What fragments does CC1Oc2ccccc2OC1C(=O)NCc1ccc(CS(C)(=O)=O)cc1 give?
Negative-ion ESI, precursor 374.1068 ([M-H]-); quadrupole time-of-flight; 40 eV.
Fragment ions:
109.0296 ... 100 "C6H5O2-"
108.0218 ... 66 "C6H4O2-"
78.9860 ... 20 "CH3O2S-"
149.0604 ... 9 "C9H9O2-"
118.0657 ... 5 "C8H8N-"
121.0287 ... 3 "C7H5O2-"
63.9634 ... 3 "O2S-"
CCS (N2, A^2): 196.4
